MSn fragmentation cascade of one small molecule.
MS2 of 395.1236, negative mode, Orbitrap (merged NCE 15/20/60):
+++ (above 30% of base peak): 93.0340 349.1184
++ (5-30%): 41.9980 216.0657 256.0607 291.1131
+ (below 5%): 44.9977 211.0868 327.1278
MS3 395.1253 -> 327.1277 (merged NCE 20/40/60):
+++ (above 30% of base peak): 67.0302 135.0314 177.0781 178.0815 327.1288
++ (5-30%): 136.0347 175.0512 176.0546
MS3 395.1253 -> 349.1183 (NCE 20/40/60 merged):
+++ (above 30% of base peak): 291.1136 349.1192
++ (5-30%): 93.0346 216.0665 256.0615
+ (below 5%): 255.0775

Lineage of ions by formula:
C21H19N2O6- -(CH2O2)-> C20H17N2O4-
Which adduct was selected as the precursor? [M+HCOO]-. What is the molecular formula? C20H18N2O4. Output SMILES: O=C(COc1ccccc1)Nc1cccc(C(=O)NCc2ccco2)c1.
